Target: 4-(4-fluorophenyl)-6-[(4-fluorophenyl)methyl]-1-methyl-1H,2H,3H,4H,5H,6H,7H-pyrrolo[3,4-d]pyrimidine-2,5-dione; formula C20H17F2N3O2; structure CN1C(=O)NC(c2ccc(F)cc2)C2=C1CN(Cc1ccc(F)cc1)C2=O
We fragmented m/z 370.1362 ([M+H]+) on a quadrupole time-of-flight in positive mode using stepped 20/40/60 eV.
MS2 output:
strong (>30%): 109.0456 370.1370 274.0996
medium (5-30%): 83.0297 231.0937
weak (<5%): 327.1319 178.0617 307.1245 350.1307
